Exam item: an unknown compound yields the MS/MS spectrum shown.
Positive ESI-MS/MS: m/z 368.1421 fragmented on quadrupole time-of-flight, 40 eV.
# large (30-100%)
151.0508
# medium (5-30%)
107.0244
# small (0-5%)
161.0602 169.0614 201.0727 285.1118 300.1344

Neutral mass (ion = [M+H]+): 368.1421 - 1.0073 = 367.1348 Da.
Formula: C17H19F2N3O4, +1.3 ppm, RDBE 9 (one of 88 candidates at 10 ppm).
Subformula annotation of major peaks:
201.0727 C10H11F2O2+, loss of C7H9N3O2
151.0508 C7H7N2O2+, loss of C10H13F2NO2
107.0244 C5H3N2O+, loss of C12H17F2NO3
The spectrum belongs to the C17H19F2N3O4 compound COc1ccc(CCNC(=O)c2cn3c(n2)COCC3)cc1OC(F)F.
